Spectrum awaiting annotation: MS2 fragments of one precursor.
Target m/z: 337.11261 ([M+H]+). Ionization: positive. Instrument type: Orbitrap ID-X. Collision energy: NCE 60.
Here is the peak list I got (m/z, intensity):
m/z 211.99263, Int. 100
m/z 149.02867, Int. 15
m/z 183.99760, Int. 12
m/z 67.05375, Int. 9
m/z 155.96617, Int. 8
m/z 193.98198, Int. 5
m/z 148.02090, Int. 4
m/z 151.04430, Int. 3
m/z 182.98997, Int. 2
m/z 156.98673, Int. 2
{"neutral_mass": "336.1063", "precursor_ion": "C17H22ClN2OS+", "formula": "C17H21ClN2OS", "rdbe": "8", "smiles": "c1(C(=O)NCCC2=CCCCC2)cc2sc(Cl)cc2n1CC", "name": "2-CHLORO-N-[2-(CYCLOHEX-1-EN-1-YL)ETHYL]-4-ETHYL-4H-THIENO[3,2-B]PYRROLE-5-CARBOXAMIDE"}
